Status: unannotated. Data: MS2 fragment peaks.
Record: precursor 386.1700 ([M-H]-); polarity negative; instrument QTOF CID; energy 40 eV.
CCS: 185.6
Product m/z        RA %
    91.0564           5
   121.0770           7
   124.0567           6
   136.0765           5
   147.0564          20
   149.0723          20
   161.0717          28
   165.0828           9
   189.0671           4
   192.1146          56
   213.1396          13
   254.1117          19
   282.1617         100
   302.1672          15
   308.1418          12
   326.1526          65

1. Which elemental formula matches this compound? C18H24F3N3O3
2. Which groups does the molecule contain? carboxylic acid, amide, pyrazole, trifluoromethyl
3. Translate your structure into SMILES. Cc1nn(CC(F)(F)F)c(C)c1C(C)C(=O)NC1CC2CC(C(=O)O)CC21
